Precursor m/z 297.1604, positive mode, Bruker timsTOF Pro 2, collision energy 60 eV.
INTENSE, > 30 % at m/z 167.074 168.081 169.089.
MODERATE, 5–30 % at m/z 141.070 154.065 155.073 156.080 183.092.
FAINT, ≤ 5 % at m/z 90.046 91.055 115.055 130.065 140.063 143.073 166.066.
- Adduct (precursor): [M+H]+
- Calculated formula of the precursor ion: C18H21N2O2+
- Give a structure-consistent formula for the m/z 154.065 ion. C11H8N+
- Characteristic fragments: 91.055 = benzyl/tropylium
- Proposed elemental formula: C18H20N2O2
- Degrees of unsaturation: 10
- Annotated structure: O=C(NCc1ccc(-c2cccnc2)cc1)C1CCOCC1
